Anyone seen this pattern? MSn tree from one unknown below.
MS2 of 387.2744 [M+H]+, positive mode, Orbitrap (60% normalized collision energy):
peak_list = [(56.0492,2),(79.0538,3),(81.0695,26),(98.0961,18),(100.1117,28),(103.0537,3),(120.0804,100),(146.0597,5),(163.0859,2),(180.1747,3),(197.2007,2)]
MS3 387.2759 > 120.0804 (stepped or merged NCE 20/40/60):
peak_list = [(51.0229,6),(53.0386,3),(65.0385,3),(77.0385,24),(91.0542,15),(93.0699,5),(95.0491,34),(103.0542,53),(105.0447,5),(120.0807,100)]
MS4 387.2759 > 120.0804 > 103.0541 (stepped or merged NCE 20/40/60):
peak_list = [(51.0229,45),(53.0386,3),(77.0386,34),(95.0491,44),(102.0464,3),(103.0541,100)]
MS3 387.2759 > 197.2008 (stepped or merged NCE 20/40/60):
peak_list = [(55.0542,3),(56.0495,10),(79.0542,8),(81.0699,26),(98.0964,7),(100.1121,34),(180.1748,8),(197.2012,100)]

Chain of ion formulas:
C22H35N4O2+ -(C14H25N3O2)-> C8H10N+ -(H3N)-> C8H7+
C22H35N4O2+ -(C10H10N2O2)-> C12H25N2+
{"formula": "C22H34N4O2", "smiles": "CC1CCN(C2CCC(NC(=O)C(Cc3ccccc3)NC(N)=O)CC2)CC1"}
